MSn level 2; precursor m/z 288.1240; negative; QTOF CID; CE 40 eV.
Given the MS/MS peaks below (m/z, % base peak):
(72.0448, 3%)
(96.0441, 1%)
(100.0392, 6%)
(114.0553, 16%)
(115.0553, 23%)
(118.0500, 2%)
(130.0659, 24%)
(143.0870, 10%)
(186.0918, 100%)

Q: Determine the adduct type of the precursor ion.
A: [M-H]-
Q: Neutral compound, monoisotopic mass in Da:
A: 289.1314
Q: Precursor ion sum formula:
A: C16H18NO4-
Q: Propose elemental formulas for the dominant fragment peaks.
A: 186.0918 C12H12NO-; 130.0659 C9H8N-; 115.0553 C9H7-
Q: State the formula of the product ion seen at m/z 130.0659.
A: C9H8N-
Q: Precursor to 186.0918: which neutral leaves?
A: C4H6O3
Q: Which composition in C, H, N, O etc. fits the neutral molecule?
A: C16H19NO4
Q: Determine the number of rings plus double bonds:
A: 8
Q: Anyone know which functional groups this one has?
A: carboxylic acid, amide, alcohol, benzene ring
Q: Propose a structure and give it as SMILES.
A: CC(O)(CNC(=O)C1CC12CCc1ccccc12)C(=O)O
